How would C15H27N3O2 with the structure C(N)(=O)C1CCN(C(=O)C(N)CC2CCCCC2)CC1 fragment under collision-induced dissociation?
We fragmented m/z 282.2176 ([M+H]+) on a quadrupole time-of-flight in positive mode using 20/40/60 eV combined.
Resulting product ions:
83.0858   12 = C6H11+
84.0810   18 = C5H10N+
94.0653   4 = C6H8N+
109.1014   3 = C8H13+
112.0759   58 = C6H10NO+
126.1280   45 = C8H16N+
129.1025   100 = C6H13N2O+
282.2181   63 = C15H28N3O2+
